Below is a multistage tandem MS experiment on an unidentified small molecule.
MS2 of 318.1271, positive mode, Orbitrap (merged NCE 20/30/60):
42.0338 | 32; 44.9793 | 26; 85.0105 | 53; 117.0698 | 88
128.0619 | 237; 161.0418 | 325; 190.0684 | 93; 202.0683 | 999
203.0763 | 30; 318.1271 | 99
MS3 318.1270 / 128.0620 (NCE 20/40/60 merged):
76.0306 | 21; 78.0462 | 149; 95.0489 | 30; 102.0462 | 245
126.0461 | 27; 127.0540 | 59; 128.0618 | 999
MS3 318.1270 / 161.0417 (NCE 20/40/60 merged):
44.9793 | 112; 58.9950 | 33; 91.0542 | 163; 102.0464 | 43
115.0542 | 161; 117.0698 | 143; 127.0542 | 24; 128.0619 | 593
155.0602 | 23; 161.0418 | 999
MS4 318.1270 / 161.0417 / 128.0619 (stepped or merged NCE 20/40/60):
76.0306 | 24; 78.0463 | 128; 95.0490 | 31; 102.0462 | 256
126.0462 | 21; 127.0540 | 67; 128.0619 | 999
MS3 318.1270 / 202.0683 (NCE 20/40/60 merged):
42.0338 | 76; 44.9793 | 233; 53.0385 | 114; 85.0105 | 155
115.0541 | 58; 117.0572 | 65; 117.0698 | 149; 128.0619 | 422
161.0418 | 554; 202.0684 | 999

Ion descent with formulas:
C16H20N3O2S+, minus C4H8N2O2 gives C12H12NS+
State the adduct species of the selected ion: [M+H]+
Formula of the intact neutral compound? C16H19N3O2S
Translate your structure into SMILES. CC(=O)NCC(=O)NCc1sc(-c2ccccc2C)nc1C
